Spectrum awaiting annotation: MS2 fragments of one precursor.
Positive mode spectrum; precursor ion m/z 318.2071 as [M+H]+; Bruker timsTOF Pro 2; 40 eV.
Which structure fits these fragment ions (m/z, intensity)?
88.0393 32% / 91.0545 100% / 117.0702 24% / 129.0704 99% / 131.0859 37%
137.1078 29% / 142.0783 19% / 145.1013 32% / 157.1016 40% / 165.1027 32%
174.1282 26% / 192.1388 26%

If [M+H]+ is correct, the neutral compound is 318.2071 - 1.0073 = 317.1998 Da.
Considering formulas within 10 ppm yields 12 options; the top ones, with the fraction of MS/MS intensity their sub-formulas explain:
C19H27NO3 +2.3 ppm, 88%
C17H24FN5 -5.5 ppm, 82%
C13H28N5O2P +5.6 ppm, 48%
C12H24FN7O2 +7.2 ppm, 48%
C14H25F2N5O -9.1 ppm, 41%
Looks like C19H27NO3 is the answer: fragments fit, +2.3 ppm, RDBE 7.
MS2 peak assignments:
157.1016 C12H13+, loss of C7H15NO3
145.1013 C11H13+, loss of C8H15NO3
131.0859 C10H11+, loss of C9H17NO3
129.0704 C10H9+, loss of C9H19NO3
91.0545 C7H7+, loss of C12H21NO3; benzyl/tropylium
Fragment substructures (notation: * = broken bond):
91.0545 *C(*)c1ccccc1
Identified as COC1(CC(=O)N2CCC(c3ccccc3)C(CO)C2)CCC1 (molecular formula C19H27NO3).
